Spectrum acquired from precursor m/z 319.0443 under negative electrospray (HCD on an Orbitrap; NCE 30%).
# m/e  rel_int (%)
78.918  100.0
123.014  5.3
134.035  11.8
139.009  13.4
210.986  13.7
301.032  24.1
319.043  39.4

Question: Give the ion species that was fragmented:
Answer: [M-H]-
Question: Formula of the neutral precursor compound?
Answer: C15H17BrN2O
Question: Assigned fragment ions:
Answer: 301.032 C15H14BrN2-, 210.986 C8H8BrN2-, 78.918 Br-
Question: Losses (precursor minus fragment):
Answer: H2O (water) to 301.032
Question: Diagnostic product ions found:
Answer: 78.918 = bromide
Question: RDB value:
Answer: 8
Question: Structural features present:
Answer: amide; benzene ring; aryl bromide
Question: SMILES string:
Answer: CC(=NNC(=O)C1CC12CCC2)c1ccc(Br)cc1
